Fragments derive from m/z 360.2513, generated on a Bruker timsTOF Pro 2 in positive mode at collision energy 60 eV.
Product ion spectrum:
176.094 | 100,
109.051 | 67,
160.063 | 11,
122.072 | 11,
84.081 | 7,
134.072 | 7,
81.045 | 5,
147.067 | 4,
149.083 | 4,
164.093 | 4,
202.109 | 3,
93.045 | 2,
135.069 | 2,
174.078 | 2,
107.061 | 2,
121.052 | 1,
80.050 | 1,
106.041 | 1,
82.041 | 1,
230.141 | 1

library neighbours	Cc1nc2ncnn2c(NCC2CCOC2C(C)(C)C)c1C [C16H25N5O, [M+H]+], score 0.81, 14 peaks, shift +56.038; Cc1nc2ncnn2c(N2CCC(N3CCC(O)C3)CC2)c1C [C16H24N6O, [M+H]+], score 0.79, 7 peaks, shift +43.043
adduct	[M+H]+
neutral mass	359.2434
candidate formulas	C18H29N7O (+1.9 ppm), C20H35F2NS (-5.0 ppm), C10H30FN9O4 (+9.9 ppm); 18 CHNOPSFCl formulas within 10 ppm
formula	C18H29N7O
diagnostic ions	84.081 = tetrahydropyridinium (piperidine type)
smiles	Cc1nc2ncnn2c(N2CCC(N(C)CC(=O)NC(C)C)CC2)c1C
